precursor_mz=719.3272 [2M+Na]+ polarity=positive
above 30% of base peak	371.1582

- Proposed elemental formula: C18H24N2O5
- Major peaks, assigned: 371.1582 C18H24N2NaO5+
- Instrument: Bruker timsTOF Pro 2
- Which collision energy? 40 eV
- Collision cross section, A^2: 265.8
